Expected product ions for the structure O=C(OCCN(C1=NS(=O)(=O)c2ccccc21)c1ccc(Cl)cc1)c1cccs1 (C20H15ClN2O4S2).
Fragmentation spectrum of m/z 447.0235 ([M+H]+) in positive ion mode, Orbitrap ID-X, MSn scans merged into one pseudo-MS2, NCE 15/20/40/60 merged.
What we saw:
<pre>
x:82.9949; intensity:0.02
x:110.9897; intensity:0.86
x:117.0572; intensity:0.03
x:125.0151; intensity:0.04
x:138.0104; intensity:0.02
x:155.0157; intensity:0.03
x:177.0574; intensity:0.03
x:178.0651; intensity:0.05
x:196.0756; intensity:0.05
x:219.0917; intensity:0.58
x:319.0300; intensity:1.00
x:447.0229; intensity:0.17
</pre>
